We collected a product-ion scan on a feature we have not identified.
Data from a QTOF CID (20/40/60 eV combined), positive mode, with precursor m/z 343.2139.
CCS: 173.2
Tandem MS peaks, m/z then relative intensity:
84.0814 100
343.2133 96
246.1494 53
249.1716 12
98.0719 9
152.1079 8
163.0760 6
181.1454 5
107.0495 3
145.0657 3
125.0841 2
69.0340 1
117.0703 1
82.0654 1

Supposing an [M+H]+ ion, M works out to 343.2139 - 1.0073 = 342.2066 Da.
Accurate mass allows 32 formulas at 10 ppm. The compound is C19H26N4O2 (+3.1 ppm, 9 rings plus double bonds).
With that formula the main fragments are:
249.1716 C13H21N4O+, loss of C6H6O
246.1494 C15H20NO2+, loss of C4H7N3
181.1454 C9H17N4+, loss of C10H10O2
163.0760 C10H11O2+, loss of C9H16N4
152.1079 C9H14NO+, loss of C10H13N3O
98.0719 C4H8N3+, loss of C15H19NO2
84.0814 C5H10N+, loss of C14H17N3O2; tetrahydropyridinium (piperidine type)
Substructures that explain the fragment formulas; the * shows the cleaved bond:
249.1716 *CCCC(=O)N1CCCC(n2nc(C)nc2C)C1
246.1494 *C1CCCN(C(=O)CCCOc2ccccc2)C1
181.1454 *N1CCCC(n2nc(C)nc2C)C1
163.0760 *C(=O)CCCOc1ccccc1
Structure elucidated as Cc1nc(C)n(C2CCCN(C(=O)CCCOc3ccccc3)C2)n1; its formula is C19H26N4O2.
